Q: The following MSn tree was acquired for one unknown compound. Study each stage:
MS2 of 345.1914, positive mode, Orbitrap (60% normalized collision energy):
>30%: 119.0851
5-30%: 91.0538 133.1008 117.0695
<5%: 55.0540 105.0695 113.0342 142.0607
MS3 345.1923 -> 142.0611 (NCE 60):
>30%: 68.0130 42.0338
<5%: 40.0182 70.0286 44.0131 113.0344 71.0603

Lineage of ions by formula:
C18H25N4O3+ -(C13H17NO)-> C5H8N3O2+
ADDUCT: [M+H]+
FORMULA: C18H24N4O3
SMILES: CCc1ccc(C(NC(=O)N2CC3(C2)NC(=O)NC3=O)C(C)C)cc1
